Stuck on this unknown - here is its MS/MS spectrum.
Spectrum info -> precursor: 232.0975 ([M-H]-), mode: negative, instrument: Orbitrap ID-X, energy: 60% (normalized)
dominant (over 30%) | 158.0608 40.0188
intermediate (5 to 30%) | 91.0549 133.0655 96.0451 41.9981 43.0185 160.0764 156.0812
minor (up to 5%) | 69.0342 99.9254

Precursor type [M-H]-; M(neutral) = 232.0975 + 1.0073 = 233.1048 Da.
Formula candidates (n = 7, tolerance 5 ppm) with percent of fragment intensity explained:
C13H15NO3 -1.8 ppm, 98%
C7H16N5O2P +2.6 ppm, 97%
C6H12FN7O2 +4.8 ppm, 98%
Candidate C13H15NO3 preferred (-1.8 ppm, RDBE 7); candidates such as C6H12FN7O2 achieve the same coverage only with more heteroatom kinds.
Can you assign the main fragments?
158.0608 C10H8NO-, loss of C3H6O2
133.0655 C9H9O-, loss of C4H5NO2
96.0451 C5H6NO-, loss of C8H8O2
91.0549 C7H7-, loss of C6H7NO3
40.0188 C2H2N-, loss of C11H12O3
Annotated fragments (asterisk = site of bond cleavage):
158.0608 *CCN(*)C(=O)c1cccc(C)c1
91.0549 *c1cccc(C)c1
Identified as c1(C(=O)N2CCCC2C(=O)O)cccc(C)c1 (molecular formula C13H15NO3).
